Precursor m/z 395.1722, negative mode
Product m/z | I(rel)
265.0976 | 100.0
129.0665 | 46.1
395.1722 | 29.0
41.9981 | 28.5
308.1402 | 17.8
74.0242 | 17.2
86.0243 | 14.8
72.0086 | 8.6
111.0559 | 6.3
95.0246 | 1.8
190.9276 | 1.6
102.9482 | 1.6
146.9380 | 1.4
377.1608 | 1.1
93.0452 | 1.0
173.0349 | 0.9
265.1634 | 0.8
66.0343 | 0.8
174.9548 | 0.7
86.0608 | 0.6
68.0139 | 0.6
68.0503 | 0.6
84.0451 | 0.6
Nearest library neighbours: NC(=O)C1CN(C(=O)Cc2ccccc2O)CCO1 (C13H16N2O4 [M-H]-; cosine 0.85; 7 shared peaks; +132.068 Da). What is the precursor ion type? [M-H]-. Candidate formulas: C21H24N4O4 (-0.7 ppm), C15H33N4O2PS2 (+3.1 ppm), C15H30Cl2N6O2 (-3.2 ppm), C21H27ClF2N2O (+3.7 ppm), C10H27ClF2N8O4 (-4.3 ppm); 51 CHNOPSFCl formulas within 5 ppm. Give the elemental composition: C21H24N4O4. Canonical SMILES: Cc1ccc(C(=O)Nc2cccc(CNC(=O)N3CCOC(C(N)=O)C3)c2)cc1. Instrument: Orbitrap ID-X. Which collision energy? stepped or merged NCE 20/30/60.
